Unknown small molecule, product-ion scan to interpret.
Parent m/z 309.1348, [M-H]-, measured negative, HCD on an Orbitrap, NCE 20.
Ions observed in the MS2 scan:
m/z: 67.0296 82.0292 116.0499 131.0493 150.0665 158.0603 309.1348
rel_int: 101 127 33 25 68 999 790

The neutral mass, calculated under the [M-H]- assumption, is 309.1348 + 1.0073 = 310.1421 Da.
Filtering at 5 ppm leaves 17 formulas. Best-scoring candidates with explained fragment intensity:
C12H19ClN8 -0.1 ppm, 91%
C9H22N6O4S -0.8 ppm, 91%
C10H15FN10O +2.1 ppm, 100%
C17H18N4O2 -2.9 ppm, 100%
C8H20FN8O2P -3.3 ppm, 98%
Tied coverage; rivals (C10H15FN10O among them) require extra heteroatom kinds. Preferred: C17H18N4O2, -2.9 ppm, RDBE 11.
Can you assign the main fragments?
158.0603 C10H8NO-, loss of C7H9N3O
150.0665 C7H8N3O-, loss of C10H9NO
116.0499 C8H6N-, loss of C9H11N3O2
82.0292 C4H4NO-, loss of C13H13N3O
67.0296 C3H3N2-, loss of C14H14N2O2
Spectrum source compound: Cc1onc(-c2ccccc2)c1C(=O)NCCCn1ccnc1, C17H18N4O2.
